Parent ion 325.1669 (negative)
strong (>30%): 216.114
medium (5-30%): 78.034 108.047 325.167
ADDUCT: [M-H]-
FORMULA: C18H22N4O2
SMILES: O=C(c1[nH]nc2c1CCCC2)N1CCC(OCc2ccncc2)C1
INSTRUMENT: Bruker timsTOF Pro 2
COLLISION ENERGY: 20 eV
CCS: 182.1
